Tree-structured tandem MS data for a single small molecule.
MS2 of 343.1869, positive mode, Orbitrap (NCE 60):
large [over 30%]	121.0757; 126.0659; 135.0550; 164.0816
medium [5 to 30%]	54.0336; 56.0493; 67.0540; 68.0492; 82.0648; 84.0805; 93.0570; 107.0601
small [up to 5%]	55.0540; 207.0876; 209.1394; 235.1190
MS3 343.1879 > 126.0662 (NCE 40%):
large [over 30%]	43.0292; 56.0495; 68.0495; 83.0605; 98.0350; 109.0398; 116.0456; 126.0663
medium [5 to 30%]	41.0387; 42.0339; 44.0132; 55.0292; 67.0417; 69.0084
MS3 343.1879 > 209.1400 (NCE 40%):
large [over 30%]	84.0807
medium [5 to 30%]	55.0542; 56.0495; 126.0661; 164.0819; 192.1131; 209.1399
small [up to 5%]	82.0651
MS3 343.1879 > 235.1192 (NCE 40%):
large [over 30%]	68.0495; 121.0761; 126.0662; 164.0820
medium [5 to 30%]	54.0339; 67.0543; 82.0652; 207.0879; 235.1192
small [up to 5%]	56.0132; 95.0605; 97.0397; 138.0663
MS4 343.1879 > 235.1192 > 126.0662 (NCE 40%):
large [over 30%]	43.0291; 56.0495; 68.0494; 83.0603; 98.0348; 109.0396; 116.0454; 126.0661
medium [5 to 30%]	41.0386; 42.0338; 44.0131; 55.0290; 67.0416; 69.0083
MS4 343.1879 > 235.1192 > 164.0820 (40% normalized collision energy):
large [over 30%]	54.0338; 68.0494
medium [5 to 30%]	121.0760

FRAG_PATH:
C17H23N6O2+ -(C12H15N3O)-> C5H8N3O+
C17H23N6O2+ -(C7H6N2O)-> C10H17N4O+
C17H23N6O2+ -(C6H8N2)-> C11H15N4O2+ -(C6H7NO)-> C5H8N3O+
C17H23N6O2+ -(C6H8N2)-> C11H15N4O2+ -(C3H5NO)-> C8H10N3O+
ADDUCT: [M+H]+
FORMULA: C17H22N6O2
NAME: 4-(3-cyclopropyl-5-hydroxy-1H-1,2,4-triazol-1-yl)-N-[(pyridin-4-yl)methyl]piperidine-1-carboxamide
SMILES: O=C(NCc1ccncc1)N1CCC(n2nc(C3CC3)[nH]c2=O)CC1
